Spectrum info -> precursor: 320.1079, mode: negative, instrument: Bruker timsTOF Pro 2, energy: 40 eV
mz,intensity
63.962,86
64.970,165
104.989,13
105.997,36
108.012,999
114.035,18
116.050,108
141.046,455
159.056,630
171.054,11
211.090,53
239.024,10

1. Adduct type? [M-H]-
2. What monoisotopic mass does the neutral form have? 321.1147
3. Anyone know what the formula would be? C15H19N3O3S
4. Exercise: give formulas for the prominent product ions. 159.056 C9H7N2O-, 141.046 C9H5N2-, 116.050 C8H6N-, 108.012 C2H6NO2S-, 105.997 C2H4NO2S-, 64.970 HO2S-, 63.962 O2S-
5. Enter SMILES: c1cc(C(=O)N2CCC(S(=O)(=O)NCC)C2)c2[nH]ccc2c1
